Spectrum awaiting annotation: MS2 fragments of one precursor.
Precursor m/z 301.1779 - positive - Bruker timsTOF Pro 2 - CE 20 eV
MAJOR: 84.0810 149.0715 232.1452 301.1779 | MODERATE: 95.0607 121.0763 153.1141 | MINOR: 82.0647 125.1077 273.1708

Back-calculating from [M+H]+, 301.1779 - 1.0073 yields a neutral mass of 300.1706 Da.
With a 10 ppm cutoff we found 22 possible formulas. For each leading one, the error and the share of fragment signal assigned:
C12H21FN6O2 -1.3 ppm, 100%
C15H20N6O +2.5 ppm, 100%
C13H25N4O2P -3.0 ppm, 70%
Tie-break: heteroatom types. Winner C15H20N6O (+2.5 ppm, RDBE 9); runner-up C12H21FN6O2 needs more element kinds.
Explaining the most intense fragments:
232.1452 C13H18N3O+, loss of C2H3N3
153.1141 C7H13N4+, loss of C8H8N2O
149.0715 C8H9N2O+, loss of C7H12N4
121.0763 C7H9N2+, loss of C8H12N4O
84.0810 C5H10N+, loss of C10H11N5O; tetrahydropyridinium (piperidine type)
Possible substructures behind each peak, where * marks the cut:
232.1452 *C1CCCN(C(=O)C2CC2c2cnn(C)c2)C1
153.1141 *N1CCCC(n2ccnn2)C1
149.0715 *C(=O)C1CC1c1cnn(C)c1
121.0763 *C1CC1c1cnn(C)c1
All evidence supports C15H20N6O with the connectivity Cn1cc(C2CC2C(=O)N2CCCC(n3ccnn3)C2)cn1.
Note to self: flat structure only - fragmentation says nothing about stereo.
